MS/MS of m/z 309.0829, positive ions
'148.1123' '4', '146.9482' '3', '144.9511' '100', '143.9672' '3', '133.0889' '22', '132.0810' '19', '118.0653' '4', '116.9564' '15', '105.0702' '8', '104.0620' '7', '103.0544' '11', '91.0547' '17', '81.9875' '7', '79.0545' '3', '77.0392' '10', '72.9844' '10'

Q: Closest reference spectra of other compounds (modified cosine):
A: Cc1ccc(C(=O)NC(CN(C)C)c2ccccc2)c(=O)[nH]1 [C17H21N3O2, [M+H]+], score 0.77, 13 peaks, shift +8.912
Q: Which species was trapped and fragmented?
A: [M+H]+
Q: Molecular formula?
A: C15H17ClN2OS
Q: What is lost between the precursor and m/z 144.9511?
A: C10H16N2
Q: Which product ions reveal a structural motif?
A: 91.0547 = benzyl/tropylium, 77.0392 = phenyl
Q: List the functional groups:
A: amide; tertiary amine; benzene ring; thiophene; aryl chloride
Q: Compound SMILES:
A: CN(C)CC(NC(=O)c1sccc1Cl)c1ccccc1
Q: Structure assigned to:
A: 3-chloro-N-[2-(dimethylamino)-1-phenylethyl]thiophene-2-carboxamide
Q: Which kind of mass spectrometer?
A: Bruker timsTOF Pro 2
Q: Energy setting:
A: 60 eV
Q: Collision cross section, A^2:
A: 170.8
